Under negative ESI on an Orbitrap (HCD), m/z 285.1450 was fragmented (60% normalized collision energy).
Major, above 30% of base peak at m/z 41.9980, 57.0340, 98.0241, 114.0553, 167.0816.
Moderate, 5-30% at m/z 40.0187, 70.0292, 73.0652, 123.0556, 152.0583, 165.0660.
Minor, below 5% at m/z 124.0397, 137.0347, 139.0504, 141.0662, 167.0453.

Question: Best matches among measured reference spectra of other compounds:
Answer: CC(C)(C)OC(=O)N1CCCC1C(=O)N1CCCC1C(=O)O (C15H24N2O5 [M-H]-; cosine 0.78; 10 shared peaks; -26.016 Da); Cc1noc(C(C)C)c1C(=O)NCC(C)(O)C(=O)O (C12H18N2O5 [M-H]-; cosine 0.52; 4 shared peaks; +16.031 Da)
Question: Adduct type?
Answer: [M-H]-
Question: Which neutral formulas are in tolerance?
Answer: C8H23ClN6O3 (+0.9 ppm), C13H22N2O5 (-2.1 ppm), C9H18F4N6 (-2.2 ppm); 9 CHNOPSFCl formulas within 5 ppm
Question: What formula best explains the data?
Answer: C13H22N2O5
Question: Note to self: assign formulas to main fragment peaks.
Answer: 167.0816 C8H11N2O2-, 165.0660 C8H9N2O2-, 114.0553 C5H8NO2-, 98.0241 C4H4NO2-, 73.0652 C4H9O-, 70.0292 C3H4NO-, 57.0340 C3H5O-, 41.9980 CNO-
Question: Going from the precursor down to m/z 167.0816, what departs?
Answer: C5H10O3
Question: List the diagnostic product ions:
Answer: 41.9980 = cyanate
Question: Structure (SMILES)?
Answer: N1(C(=O)C(C)NC(=O)OC(C)(C)C)CCCC1C(=O)O
Question: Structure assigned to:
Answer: Boc-ala-pro-oh
